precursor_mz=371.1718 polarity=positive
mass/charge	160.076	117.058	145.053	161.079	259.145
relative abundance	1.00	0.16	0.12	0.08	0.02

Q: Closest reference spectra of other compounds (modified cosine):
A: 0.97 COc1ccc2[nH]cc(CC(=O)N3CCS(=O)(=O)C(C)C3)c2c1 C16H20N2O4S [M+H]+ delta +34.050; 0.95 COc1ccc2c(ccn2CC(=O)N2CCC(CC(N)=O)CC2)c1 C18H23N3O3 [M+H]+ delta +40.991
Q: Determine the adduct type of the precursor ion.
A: [M+H]+
Q: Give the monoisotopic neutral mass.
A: 370.1641
Q: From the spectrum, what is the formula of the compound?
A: C19H22N4O4
Q: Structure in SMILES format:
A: COc1ccc2c(ccn2CC(=O)N2CC(OC)CC2c2nnc(C)o2)c1
Q: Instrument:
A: Bruker timsTOF Pro 2
Q: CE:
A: 40 eV
Q: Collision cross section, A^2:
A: 187.0
